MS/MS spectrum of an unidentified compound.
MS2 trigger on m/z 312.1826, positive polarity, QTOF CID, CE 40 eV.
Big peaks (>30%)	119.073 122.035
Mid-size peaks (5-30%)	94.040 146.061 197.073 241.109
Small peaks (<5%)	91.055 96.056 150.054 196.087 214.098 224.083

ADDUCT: [M+H]+
NEUTRAL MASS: 311.1746
FRAGMENTS: 241.109 C13H13N4O+; 224.083 C13H10N3O+; 197.073 C12H9N2O+; 146.061 C9H8NO+; 122.035 C5H4N3O+; 119.073 C8H9N+; 96.056 C4H6N3+; 94.040 C4H4N3+
DIAGNOSTIC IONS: 91.055 = benzyl/tropylium
FORMULA: C17H21N5O
RDBE: 10
GROUPS: amide; tertiary amine; aniline nitrogen; benzene ring; pyrrolidine; pyrimidine
NAME: 4-amino-N-({4-[(pyrrolidin-1-yl)methyl]phenyl}methyl)pyrimidine-5-carboxamide
SMILES: c1(N)ncncc1C(=O)NCc1ccc(CN2CCCC2)cc1
